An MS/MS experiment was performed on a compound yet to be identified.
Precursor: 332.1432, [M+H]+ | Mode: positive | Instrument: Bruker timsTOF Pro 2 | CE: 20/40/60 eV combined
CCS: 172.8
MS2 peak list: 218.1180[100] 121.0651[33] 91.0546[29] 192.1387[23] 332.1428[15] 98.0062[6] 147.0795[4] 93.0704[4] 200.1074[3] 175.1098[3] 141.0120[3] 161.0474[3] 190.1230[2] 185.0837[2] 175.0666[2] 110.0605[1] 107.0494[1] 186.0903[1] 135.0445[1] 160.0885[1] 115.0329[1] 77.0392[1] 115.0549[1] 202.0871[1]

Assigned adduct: [M+H]+. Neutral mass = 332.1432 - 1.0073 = 331.1359 Da.
10 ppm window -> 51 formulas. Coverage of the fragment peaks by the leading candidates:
C17H21N3O2S +1.4 ppm, 100%
C12H22ClN7S +4.0 ppm, 98%
C10H18FN9OS +6.1 ppm, 100%
Parsimony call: C17H21N3O2S (+1.4 ppm, RDBE 9) beats C10H18FN9OS, which covers the fragments equally but needs more heteroatom kinds.
Fragment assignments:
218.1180 C13H16NO2+, loss of C4H6N2S
192.1387 C12H18NO+, loss of C5H4N2OS
147.0795 C10H11O+, loss of C7H11N3OS
121.0651 C8H9O+, loss of C9H13N3OS
98.0062 C4H4NS+, loss of C13H18N2O2
93.0704 C7H9+, loss of C10H13N3O2S
91.0546 C7H7+, loss of C10H15N3O2S; benzyl/tropylium
Fragment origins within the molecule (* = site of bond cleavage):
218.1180 *C(=O)N1CCCC1Cc1ccccc1OC
192.1387 *N1CCCC1Cc1ccccc1OC
147.0795 *CC(*)Cc1ccccc1OC
121.0651 *Cc1ccccc1OC
Result: 2-[(2-methoxyphenyl)methyl]-N-[(1,3-thiazol-4-yl)methyl]pyrrolidine-1-carboxamide | C17H21N3O2S | COc1ccccc1CC1CCCN1C(=O)NCc1cscn1
